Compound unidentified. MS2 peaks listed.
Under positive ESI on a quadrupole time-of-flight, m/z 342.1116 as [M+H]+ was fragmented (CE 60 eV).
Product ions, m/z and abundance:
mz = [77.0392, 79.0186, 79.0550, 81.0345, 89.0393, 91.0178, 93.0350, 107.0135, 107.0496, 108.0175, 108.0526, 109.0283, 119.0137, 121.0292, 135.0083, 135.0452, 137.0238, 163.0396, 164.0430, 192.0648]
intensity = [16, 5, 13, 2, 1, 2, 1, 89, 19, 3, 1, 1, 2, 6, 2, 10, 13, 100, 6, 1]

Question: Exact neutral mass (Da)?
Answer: 341.1045
Question: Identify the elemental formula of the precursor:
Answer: C14H20N3O5S+
Question: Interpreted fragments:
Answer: 163.0396 C9H7O3+, 107.0496 C7H7O+, 107.0135 C6H3O2+, 79.0550 C6H7+, 77.0392 C6H5+
Question: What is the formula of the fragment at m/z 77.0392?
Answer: C6H5+
Question: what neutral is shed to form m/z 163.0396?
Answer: C5H13N3O2S
Question: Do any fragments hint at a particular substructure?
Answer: 77.0392 = phenyl
Question: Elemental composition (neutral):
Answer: C14H19N3O5S
Question: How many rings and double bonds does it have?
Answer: 7
Question: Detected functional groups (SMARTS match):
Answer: amide, sulfonamide, benzene ring, piperazine
Question: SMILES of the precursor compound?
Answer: CNS(=O)(=O)N1CCN(C(=O)c2cccc3c2OCCO3)CC1
